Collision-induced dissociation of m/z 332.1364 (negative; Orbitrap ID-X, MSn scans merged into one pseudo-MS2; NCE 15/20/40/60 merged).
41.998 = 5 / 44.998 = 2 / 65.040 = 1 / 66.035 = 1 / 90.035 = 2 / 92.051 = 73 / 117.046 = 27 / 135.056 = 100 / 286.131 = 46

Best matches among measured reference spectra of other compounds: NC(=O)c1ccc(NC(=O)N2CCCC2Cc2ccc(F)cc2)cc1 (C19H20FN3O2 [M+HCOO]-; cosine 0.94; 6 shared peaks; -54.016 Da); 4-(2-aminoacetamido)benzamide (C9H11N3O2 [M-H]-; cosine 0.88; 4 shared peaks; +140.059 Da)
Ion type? [M+HCOO]-
Which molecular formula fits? C14H17N5O2
Give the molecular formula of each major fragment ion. 286.131 C14H16N5O2-; 135.056 C7H7N2O-; 92.051 C6H6N-
Any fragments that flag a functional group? 41.998 = cyanate
Total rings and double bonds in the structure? 9
Compound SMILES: Cc1cc(CNC(=O)Nc2ccc(C(N)=O)cc2)n(C)n1
